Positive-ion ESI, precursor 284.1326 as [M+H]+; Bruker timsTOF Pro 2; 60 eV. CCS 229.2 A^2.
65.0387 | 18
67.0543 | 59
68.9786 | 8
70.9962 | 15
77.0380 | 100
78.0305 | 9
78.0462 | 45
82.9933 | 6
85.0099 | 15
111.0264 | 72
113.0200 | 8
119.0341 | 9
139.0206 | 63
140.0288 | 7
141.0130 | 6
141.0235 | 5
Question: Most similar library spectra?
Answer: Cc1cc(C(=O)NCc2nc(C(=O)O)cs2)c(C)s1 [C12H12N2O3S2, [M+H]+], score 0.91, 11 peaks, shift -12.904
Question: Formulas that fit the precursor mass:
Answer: C7H21N7OS2 (+1.5 ppm), C14H21NO3S (+3.9 ppm), C11H25NO3S2 (-8.0 ppm), C9H19F2N5OS (-8.9 ppm); 20 CHNOPSFCl formulas within 10 ppm
Question: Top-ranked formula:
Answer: C14H21NO3S
Question: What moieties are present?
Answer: ester; amide; thiophene
Question: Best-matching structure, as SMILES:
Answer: CCOC(=O)C(C)(C)N(C)C(=O)c1cc(C)sc1C
Question: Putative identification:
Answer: ethyl 2-[1-(2,5-dimethylthiophen-3-yl)-N-methylformamido]-2-methylpropanoate
